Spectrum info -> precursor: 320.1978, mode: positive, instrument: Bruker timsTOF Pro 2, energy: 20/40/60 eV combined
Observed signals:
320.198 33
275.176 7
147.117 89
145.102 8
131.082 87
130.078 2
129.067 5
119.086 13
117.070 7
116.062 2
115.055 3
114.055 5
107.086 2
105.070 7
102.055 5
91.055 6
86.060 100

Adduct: [M+H]+
Formula: C17H25N3O3
Smiles: Cc1cc(C)c(CCNC(=O)N2CCOC(C(N)=O)C2)c(C)c1
